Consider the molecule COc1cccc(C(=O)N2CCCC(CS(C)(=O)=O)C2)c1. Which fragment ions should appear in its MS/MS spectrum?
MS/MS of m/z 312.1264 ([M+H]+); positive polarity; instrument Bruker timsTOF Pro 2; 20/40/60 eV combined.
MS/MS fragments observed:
strong (>30%): 135.044
medium (5-30%): 107.049 312.127 77.039 92.026
weak (<5%): 232.133
